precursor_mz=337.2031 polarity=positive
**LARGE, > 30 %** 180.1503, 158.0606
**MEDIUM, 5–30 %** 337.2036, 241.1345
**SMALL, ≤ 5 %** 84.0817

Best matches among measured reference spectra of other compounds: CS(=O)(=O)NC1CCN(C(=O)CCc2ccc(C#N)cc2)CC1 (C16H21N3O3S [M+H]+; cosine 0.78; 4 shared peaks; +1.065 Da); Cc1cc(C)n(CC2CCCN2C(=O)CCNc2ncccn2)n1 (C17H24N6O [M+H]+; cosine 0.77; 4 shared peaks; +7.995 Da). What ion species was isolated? [M+H]+. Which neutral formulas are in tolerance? C12H26ClFN8 (+1.6 ppm), C20H24N4O (+2.4 ppm), C10H22F2N10O (+3.6 ppm), C20H32S2 (+3.8 ppm), C13H21FN10 (+7.0 ppm); 25 CHNOPSFCl formulas within 10 ppm. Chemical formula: C20H24N4O. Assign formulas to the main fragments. 241.1345 C15H17N2O+, 180.1503 C10H18N3+, 158.0606 C10H8NO+, 84.0817 C5H10N+. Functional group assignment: amide, benzene ring, indole, pyrrolidine, pyrazole. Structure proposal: c1c(C)nn(CC2CCCN2C(=O)c2c(C)[nH]c3ccccc23)c1C. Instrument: Bruker timsTOF Pro 2. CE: 20 eV. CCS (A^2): 183.2.
